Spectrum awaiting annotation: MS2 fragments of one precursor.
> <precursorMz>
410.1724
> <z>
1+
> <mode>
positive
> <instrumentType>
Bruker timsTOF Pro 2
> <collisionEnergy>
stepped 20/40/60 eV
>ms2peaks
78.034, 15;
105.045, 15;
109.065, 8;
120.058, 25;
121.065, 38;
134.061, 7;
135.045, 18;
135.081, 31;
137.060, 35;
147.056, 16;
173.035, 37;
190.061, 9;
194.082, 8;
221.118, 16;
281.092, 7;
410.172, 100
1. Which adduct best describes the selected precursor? [M+H]+
2. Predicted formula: C22H23N3O5
3. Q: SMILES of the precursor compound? COc1ccc(C(CC(=O)OC(C)C)NC(=O)c2cnc3ccccn3c2=O)cc1
